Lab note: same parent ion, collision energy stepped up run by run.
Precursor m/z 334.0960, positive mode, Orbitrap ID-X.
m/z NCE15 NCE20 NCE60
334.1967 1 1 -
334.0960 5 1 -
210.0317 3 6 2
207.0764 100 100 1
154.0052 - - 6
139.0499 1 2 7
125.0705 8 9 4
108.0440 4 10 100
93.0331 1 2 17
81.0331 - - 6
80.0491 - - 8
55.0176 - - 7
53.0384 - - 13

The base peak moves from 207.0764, C10H11N2O3+, at the lowest energy to 108.0440, C6H6NO+, at the highest.
- What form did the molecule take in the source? [M+H]+
- Which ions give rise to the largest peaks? 207.0764 C10H11N2O3+, 108.0440 C6H6NO+, 93.0331 C6H5O+
- Determine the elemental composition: C16H16ClN3O3
- Which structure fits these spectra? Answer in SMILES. CC(=NNC(=O)CCC(=O)Nc1ccccc1Cl)c1ccco1
